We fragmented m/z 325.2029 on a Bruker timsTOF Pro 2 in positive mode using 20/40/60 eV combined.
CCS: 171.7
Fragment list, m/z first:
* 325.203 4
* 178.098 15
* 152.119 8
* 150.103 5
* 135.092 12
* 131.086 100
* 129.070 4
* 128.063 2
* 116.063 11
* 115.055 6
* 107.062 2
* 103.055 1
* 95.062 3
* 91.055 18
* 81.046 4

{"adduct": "[M+H]+", "neutral_mass": "324.1950", "precursor_ion": "C19H25N4O+", "diagnostic_ions": "91.055 = benzyl/tropylium", "formula": "C19H24N4O", "rdbe": "10", "groups": "urea, benzene ring, piperidine, pyrazole", "smiles": "O=C(NCc1ccc(C2CC2)cc1)N1CCC(c2ccn[nH]2)CC1", "name": "N-[(4-cyclopropylphenyl)methyl]-4-(1H-pyrazol-5-yl)piperidine-1-carboxamide"}
